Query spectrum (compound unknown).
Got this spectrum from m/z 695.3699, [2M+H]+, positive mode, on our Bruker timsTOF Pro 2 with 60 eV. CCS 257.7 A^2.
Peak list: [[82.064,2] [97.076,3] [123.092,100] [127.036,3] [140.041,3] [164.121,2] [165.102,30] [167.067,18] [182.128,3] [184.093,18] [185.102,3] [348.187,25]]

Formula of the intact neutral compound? C19H23F2N3O. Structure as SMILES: n1[nH]c(C)c(C(C)CC(=O)NCC2(c3c(F)cccc3F)CC2)c1C.
